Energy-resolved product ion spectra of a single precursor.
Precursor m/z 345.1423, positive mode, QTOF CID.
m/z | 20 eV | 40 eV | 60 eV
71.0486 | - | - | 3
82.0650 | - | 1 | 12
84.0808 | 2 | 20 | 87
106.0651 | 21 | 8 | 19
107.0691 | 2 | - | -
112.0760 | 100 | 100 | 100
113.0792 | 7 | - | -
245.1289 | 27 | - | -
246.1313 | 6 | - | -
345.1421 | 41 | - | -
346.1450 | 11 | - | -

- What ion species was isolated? [M+H]+
- Top-ranked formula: C16H19F3N2O3
- Canonical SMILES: CN1C(=O)CCCC1C(=O)Nc1ccc(COCC(F)(F)F)cc1
- Name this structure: 1-methyl-6-oxo-N-{4-[(2,2,2-trifluoroethoxy)methyl]phenyl}piperidine-2-carboxamide
